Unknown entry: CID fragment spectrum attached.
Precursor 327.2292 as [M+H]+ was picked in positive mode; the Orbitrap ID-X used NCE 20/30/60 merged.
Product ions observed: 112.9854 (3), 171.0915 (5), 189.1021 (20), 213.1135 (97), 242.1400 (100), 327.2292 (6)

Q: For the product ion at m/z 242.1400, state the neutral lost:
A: C5H11N
Q: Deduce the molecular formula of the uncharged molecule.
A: C18H26N6
Q: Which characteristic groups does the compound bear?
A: tertiary amine; aniline nitrogen; guanidine; benzene ring; pyrimidine
Q: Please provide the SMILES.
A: CCCCN1CN=C(Nc2nc(C)c3cc(CC)ccc3n2)NC1
